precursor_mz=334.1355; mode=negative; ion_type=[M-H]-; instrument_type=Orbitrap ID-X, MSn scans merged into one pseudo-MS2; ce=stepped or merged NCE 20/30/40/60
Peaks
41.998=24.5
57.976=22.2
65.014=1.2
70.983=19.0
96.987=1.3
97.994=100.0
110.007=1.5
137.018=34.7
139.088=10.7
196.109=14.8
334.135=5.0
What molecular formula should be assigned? C15H21N5O2S. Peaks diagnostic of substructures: 41.998 = cyanate. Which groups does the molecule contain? amide; tertiary amine; piperidine; imidazole; thiazole. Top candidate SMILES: CNC(=O)CN1CCC(NC(=O)c2sc3nccn3c2C)CC1.
